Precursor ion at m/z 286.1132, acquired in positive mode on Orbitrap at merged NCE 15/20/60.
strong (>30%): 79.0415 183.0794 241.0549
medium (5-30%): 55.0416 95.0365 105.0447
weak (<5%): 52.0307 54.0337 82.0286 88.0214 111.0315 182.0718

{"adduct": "[M+H]+", "neutral_losses": "C2H7N (dimethylamine or ethylamine) to 241.0549", "formula": "C14H15N5S", "groups": "pyridine", "name": "Dp44mT", "smiles": "CN(C)C(=S)NN=C(c1ccccn1)c1ccccn1"}
